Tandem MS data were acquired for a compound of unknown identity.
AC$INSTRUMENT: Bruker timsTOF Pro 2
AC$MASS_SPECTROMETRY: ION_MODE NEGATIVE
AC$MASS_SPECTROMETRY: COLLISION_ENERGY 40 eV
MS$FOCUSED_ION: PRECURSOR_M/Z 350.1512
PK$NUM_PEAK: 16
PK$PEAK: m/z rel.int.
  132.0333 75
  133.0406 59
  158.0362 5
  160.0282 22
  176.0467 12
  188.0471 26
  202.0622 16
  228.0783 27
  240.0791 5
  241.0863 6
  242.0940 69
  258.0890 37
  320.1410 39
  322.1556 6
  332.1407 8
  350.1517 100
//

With [M-H]- as the ion type, we get M = 350.1512 + 1.0073 = 351.1585.
Entry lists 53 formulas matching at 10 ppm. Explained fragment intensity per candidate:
C20H21N3O3 +0.5 ppm, 100%
C15H22ClN7O +3.0 ppm, 100%
C14H22N7O2P +3.5 ppm, 100%
Rather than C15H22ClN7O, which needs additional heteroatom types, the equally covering C20H21N3O3 is selected (+0.5 ppm, RDBE 12).
Annotated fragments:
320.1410 C19H18N3O2-, loss of formaldehyde (CH2O)
258.0890 C13H12N3O3-, loss of toluene (C7H8)
242.0940 C13H12N3O2-, loss of C7H8O
228.0783 C12H10N3O2-, loss of C8H10O
188.0471 C9H6N3O2-, loss of C11H14O
133.0406 C7H5N2O-, loss of C13H15NO2
132.0333 C7H4N2O-, loss of C13H16NO2
Fragment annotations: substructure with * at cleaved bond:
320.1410 *C1(Cc2ccccc2)CCCN1C(=O)c1ccc2[nH]c(=O)[nH]c2c1
258.0890 *C1(CO)CCCN1C(=O)c1ccc2[nH]c(=O)[nH]c2c1
228.0783 *C1(*)CCCN1C(=O)c1ccc2[nH]c(=O)[nH]c2c1
188.0471 *CN(*)C(=O)c1ccc2[nH]c(=O)[nH]c2c1
Note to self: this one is O=C(c1ccc2[nH]c(=O)[nH]c2c1)N1CCCC1(CO)Cc1ccccc1, C20H21N3O3.
